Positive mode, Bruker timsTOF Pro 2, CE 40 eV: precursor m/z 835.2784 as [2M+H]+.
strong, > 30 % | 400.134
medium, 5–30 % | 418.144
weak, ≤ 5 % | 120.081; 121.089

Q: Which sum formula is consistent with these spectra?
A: C20H23N3O5S
Q: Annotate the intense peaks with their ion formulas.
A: 121.089 C8H11N+; 120.081 C8H10N+
Q: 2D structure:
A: C12CC3CC1CN(S(=O)(=O)c1cccc(NC(=O)c4oc(C)nc4C)c1)C2C3O
